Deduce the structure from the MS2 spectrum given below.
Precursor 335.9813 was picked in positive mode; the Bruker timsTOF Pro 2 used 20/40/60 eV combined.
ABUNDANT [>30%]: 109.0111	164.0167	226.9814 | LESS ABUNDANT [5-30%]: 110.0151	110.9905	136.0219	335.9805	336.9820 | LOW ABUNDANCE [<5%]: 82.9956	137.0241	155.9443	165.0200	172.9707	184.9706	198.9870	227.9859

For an [M+H]+ ion, the uncharged species has mass 335.9813 - 1.0073 = 334.9740 Da.
The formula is C13H10BrN3OS (+3.7 ppm, RDBE 10).
MS2 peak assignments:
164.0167 C8H6NOS+, loss of C5H5BrN2
136.0219 C7H6NS+, loss of C6H5BrN2O
Which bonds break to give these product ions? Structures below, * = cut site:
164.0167 *Cc1coc(-c2cccs2)n1
Compound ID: 3-bromo-N-{[2-(thiophen-2-yl)-1,3-oxazol-4-yl]methyl}pyridin-2-amine; molecular formula C13H10BrN3OS; SMILES N(Cc1coc(-c2cccs2)n1)c1ncccc1Br
